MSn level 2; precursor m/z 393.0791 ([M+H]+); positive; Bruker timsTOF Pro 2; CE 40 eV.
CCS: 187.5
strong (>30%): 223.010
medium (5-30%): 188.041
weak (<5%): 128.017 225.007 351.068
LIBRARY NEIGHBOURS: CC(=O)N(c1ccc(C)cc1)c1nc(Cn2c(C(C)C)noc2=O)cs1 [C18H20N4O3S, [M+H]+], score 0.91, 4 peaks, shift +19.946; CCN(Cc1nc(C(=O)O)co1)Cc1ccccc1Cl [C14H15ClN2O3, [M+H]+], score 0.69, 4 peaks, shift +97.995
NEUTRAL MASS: 392.0710
FORMULA: C17H17ClN4O3S
GROUPS: amide, benzene ring, thiazole, aryl chloride
SMILES: Clc1ccc(N(C(C)=O)c2nc(Cn3c(C(C)C)noc3=O)cs2)cc1
